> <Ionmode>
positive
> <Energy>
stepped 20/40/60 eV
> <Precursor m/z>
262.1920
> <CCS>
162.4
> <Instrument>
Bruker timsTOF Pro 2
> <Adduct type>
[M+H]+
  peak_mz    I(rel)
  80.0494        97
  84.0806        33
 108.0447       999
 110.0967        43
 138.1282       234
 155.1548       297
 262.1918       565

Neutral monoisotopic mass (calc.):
261.1841
Formula, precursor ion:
C15H24N3O+
Base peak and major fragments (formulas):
155.1548 C9H19N2+; 138.1282 C9H16N+; 108.0447 C6H6NO+
Composition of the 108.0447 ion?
C6H6NO+
For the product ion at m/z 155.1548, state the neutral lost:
C6H5NO
Are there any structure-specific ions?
84.0806 = tetrahydropyridinium (piperidine type)
Q: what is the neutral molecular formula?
C15H23N3O
What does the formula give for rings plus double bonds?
6
Substructure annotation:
amide, tertiary amine, piperidine
Putative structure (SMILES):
Cc1c[nH]cc1C(=O)NC1CCN(C2CCC2)CC1
